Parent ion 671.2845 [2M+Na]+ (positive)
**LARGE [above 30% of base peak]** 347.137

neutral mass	324.1474
formula	C19H20N2O3
instrument	Bruker timsTOF Pro 2
collision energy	40 eV
ccs	249.1
